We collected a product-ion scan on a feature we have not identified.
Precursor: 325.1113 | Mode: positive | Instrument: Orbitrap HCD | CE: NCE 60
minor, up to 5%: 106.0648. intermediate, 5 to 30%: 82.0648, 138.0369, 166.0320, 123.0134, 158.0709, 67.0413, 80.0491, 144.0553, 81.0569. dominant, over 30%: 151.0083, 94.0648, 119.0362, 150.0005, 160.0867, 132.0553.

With [M+H]+ as the ion type, we get M = 325.1113 - 1.0073 = 324.1040.
Formula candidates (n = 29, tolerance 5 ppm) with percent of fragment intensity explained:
C17H16N4OS -1.4 ppm, 100%
C14H14F2N4O3 +1.9 ppm, 55%
C14H17FN4O2S -4.9 ppm, 100%
Candidate C17H16N4OS preferred (-1.4 ppm, RDBE 12); candidates such as C14H17FN4O2S achieve the same coverage only with more heteroatom kinds.
Product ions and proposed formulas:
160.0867 C9H10N3+, loss of C8H7NOS
150.0005 C7H4NOS+, loss of C10H13N3
138.0369 C7H8NS+, loss of C10H9N3O
132.0553 C7H6N3+, loss of C10H11NOS
94.0648 C6H8N+, loss of C11H9N3OS
Assign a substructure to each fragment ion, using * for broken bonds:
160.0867 *c1ccc2nc(C3CC3)cn2n1
150.0005 *Sc1ccccc1NC(*)=O
138.0369 *Nc1ccccc1SC
94.0648 *Nc1ccccc1*
Hence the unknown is CSc1ccccc1NC(=O)c1ccc2nc(C3CC3)cn2n1, corresponding to C17H16N4OS.
Caveat: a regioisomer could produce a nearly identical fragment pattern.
